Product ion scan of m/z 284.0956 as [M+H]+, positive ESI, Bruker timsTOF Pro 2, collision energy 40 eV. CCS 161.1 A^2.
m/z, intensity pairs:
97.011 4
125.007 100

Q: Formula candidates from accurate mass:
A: C12H15FN3O2P (-0.9 ppm), C13H17NO4S (+1.7 ppm), C15H19Cl2N (-4.0 ppm), C9H16F2N3O3P (-5.0 ppm), C12H20Cl2FNO (-8.0 ppm); 26 CHNOPSFCl formulas within 10 ppm
Q: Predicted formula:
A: C13H17NO4S
Q: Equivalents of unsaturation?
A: 6
Q: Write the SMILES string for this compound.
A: s1c(C)ccc1C(=O)N(CC(=O)O)C1CCOCC1
